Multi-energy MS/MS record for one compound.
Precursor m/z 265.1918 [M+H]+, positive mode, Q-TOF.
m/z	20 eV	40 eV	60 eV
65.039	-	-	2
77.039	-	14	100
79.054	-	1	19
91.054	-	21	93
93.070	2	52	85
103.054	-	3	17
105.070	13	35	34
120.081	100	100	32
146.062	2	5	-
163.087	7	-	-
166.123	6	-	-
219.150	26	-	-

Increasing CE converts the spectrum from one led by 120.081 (C8H10N+) to one led by 77.039 (C6H5+).
Fragments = 219.150 C13H19N2O+; 120.081 C8H10N+; 105.070 C8H9+; 103.054 C8H7+; 93.070 C7H9+; 91.054 C7H7+; 79.054 C6H7+; 77.039 C6H5+
Formula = C15H24N2O2
Smiles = CCOCc1ccccc1CNC(=O)NC(C)CC
